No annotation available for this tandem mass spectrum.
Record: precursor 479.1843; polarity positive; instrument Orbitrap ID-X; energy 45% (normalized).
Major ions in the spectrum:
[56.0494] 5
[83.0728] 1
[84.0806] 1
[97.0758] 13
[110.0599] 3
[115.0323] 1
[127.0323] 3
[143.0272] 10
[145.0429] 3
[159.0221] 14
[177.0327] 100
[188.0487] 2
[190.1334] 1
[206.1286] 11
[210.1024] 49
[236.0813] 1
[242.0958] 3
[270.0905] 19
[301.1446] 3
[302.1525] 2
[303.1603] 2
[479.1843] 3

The [M+H]+ assignment implies a neutral mass of 479.1843 - 1.0073 = 478.1770 Da.
Mass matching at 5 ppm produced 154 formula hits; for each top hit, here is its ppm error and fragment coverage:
C19H26F4N6O2S -0.8 ppm, 98%
C15H25F2N10O4P +0.9 ppm, 92%
C24H23FN6O4 +1.1 ppm, 93%
C17H20F6N10 -1.3 ppm, 92%
C24H26N6O3S -3.5 ppm, 100%
C24H26N6O3S is favoured by the fragmentation data (-3.5 ppm; RDBE 15).
Reading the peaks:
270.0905 C11H16N3O3S+, loss of C13H11N3
210.1024 C13H12N3+, loss of C11H15N3O3S
159.0221 C5H7N2O2S+, loss of C19H20N4O
143.0272 C5H7N2OS+, loss of C19H20N4O2
97.0758 C5H9N2+, loss of C19H18N4O3S
56.0494 C3H6N+, loss of C21H21N5O3S
Best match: N-[4-(1H-1,3-BENZODIAZOL-2-YL)PHENYL]-1-[(1-ETHYL-1H-IMIDAZOL-4-YL)SULFONYL]PIPERIDINE-3-CARBOXAMIDE (C24H26N6O3S), SMILES CCn1cnc(S(=O)(=O)N2CCCC(C(=O)Nc3ccc(-c4nc5ccccc5[nH]4)cc3)C2)c1
